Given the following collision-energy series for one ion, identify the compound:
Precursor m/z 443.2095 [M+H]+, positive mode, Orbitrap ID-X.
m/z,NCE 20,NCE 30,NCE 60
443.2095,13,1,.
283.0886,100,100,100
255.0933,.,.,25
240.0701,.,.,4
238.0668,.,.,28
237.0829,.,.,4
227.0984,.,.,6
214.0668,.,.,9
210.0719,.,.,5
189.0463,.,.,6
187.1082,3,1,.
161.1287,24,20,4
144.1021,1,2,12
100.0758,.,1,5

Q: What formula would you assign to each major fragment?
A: 283.0886 C16H12FN2O2+, 255.0933 C15H12FN2O+, 238.0668 C15H9FNO+, 161.1287 C7H17N2O2+, 144.1021 C7H14NO2+
Q: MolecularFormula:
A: C23H27FN4O4
Q: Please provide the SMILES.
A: Cc1[nH]c(C=C2C(=O)Nc3ccc(F)cc32)c(C)c1C(=O)NCC(O)CN1CCOCC1
